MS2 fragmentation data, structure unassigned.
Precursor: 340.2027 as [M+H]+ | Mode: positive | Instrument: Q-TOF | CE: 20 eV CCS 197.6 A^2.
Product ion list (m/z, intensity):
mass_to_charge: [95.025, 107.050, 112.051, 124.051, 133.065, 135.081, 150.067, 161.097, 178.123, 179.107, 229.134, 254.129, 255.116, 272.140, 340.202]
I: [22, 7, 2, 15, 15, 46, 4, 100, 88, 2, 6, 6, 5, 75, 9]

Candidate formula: C20H25N3O2
Please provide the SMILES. c1cc(C(=O)NC2CC2c2ccc(OCC)cc2)n(C2CCCC2)n1
